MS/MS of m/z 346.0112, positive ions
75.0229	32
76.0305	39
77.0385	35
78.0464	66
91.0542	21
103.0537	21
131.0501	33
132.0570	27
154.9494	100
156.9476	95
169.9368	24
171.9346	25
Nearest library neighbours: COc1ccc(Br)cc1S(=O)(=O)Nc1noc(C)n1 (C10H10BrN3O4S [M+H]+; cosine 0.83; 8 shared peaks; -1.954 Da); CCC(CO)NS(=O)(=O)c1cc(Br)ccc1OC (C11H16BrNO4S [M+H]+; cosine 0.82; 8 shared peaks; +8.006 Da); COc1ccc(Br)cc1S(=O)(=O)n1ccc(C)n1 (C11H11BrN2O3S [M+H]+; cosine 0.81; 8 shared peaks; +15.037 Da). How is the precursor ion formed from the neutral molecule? [M+H]+. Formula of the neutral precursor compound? C13H16BrNO3S. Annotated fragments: 169.9368 C6H3BrO+; 154.9494 C6H4Br+; 91.0542 C7H7+; 78.0464 C6H6+; 77.0385 C6H5+; 76.0305 C6H4+; 75.0229 C6H3+. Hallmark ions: 77.0385 = phenyl. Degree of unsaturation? 6. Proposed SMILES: C=CCN(CC=C)S(=O)(=O)c1cc(Br)ccc1OC. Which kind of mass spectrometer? Bruker timsTOF Pro 2. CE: 60 eV. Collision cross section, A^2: 160.5.
